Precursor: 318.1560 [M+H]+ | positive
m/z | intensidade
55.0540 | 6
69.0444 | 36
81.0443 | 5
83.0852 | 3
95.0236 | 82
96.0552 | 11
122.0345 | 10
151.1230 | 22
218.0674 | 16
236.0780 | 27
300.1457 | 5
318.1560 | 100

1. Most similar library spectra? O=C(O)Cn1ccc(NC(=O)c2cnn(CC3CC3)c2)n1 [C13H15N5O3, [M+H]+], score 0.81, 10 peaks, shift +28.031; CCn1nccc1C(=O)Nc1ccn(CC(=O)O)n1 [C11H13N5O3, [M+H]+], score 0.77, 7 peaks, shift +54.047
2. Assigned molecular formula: C15H19N5O3
3. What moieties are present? carboxylic acid; amide; pyrazole
4. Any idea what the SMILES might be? c1cn(CC(=O)O)nc1NC(=O)c1cnn(C2CCCCC2)c1
5. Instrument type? Orbitrap ID-X
6. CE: stepped or merged NCE 15/20/30/60
